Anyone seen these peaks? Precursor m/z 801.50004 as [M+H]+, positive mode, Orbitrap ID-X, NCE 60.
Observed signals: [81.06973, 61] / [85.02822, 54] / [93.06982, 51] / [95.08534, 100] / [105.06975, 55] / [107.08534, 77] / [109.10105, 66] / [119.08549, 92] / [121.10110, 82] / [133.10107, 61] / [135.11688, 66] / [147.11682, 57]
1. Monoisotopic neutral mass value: 800.4922
2. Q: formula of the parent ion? C42H73O14+
3. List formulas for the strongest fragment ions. 121.10110 C9H13+, 119.08549 C9H11+, 95.08534 C7H11+
4. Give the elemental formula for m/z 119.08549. C9H11+
5. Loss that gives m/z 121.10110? C33H60O14
6. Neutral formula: C42H72O14
7. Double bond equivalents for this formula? 7
8. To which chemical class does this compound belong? Steroidal glycosides
9. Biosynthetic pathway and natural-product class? Terpenoids > Triterpenoids > Cucurbitane triterpenoids
10. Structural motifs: alcohol; glycoside; steroid-type tetracycle
11. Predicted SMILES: CC(CCC(OC1OC(CO)C(O)C(O)C1O)C(C)(C)O)C1CCC2(C)C3CC=C4C(CCC(OC5OC(CO)C(O)C(O)C5O)C4(C)C)C3(C)C(O)CC12C
12. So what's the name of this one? Mogroside IIe
13. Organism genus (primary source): Siraitia
